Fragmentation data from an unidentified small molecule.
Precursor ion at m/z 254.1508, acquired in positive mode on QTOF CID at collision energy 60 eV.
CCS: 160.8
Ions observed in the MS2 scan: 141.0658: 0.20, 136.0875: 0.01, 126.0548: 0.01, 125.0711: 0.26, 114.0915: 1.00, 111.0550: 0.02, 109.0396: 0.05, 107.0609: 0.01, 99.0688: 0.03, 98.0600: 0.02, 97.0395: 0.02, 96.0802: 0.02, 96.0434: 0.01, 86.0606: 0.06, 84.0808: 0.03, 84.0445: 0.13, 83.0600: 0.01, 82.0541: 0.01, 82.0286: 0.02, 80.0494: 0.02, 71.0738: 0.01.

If [M+H]+ is correct, the neutral compound is 254.1508 - 1.0073 = 253.1435 Da.
9 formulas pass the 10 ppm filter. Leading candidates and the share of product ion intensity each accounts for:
C9H20FN3O4 -1.0 ppm, 56%
C10H24NO4P -3.0 ppm, 56%
C12H19N3O3 +3.5 ppm, 95%
C7H20ClN7O +6.9 ppm, 67%
C9H23N3O3S -9.8 ppm, 56%
The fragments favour C12H19N3O3 (+3.5 ppm; RDBE 5).
MS2 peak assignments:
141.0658 C6H9N2O2+, loss of C6H11NO
125.0711 C6H9N2O+, loss of C6H11NO2
114.0915 C6H12NO+, loss of C6H8N2O2
109.0396 C5H5N2O+, loss of C7H15NO2
86.0606 C4H8NO+, loss of C8H12N2O2
84.0445 C4H6NO+, loss of C8H14N2O2
These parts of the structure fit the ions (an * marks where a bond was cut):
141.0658 *c1cc(=O)n(C)c(=O)n1C
114.0915 *CN1CCOCC1C
86.0606 *C1COCCN1*
84.0445 *C1COCCN1*
Our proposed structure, CC1COCCN1Cc1cc(=O)n(C)c(=O)n1C, matches the formula C12H19N3O3.
